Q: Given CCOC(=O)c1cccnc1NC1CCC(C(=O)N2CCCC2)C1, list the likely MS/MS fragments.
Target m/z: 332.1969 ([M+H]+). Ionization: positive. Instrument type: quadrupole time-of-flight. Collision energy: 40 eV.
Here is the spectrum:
• (98.060,22) C5H8NO+
• (121.040,14) C6H5N2O+
• (139.051,3) C6H7N2O2+
• (149.035,5) C7H5N2O2+
• (166.123,11) C10H16NO+
• (167.082,5) C8H11N2O2+
• (169.076,4) C11H9N2+
• (171.092,5) C11H11N2+
• (187.051,6)
• (187.087,6) C11H11N2O+
• (197.071,5) C12H9N2O+
• (215.082,100) C12H11N2O2+
• (268.145,4) C16H18N3O+
